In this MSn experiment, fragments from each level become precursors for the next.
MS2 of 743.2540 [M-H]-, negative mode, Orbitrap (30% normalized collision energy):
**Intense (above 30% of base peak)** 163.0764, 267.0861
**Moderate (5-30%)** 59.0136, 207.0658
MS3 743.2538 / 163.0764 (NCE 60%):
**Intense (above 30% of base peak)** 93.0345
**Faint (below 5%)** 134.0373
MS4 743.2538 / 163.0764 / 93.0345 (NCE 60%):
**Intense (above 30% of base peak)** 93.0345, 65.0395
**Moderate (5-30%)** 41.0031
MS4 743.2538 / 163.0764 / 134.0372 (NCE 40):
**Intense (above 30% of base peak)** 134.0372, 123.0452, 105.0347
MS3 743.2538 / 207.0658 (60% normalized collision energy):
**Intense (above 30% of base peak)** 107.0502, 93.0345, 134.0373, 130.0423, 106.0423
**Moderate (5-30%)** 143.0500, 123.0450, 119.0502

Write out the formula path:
C37H43O16-, minus C27H32O14 gives C10H11O2-, minus C4H6O gives C6H5O-
C37H43O16-, minus C27H32O14 gives C10H11O2-, minus C2H5 gives C8H6O2-
C37H43O16-, minus C26H32O12 gives C11H11O4-
1. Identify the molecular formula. C37H44O16
2. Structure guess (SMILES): CC(=O)OC(C)C(O)(Cc1ccc(O)cc1)C(=O)OC(C)C(O)(Cc1ccc(O)cc1)C(=O)OCc1ccc(OC2OC(CO)C(O)C(O)C2O)cc1
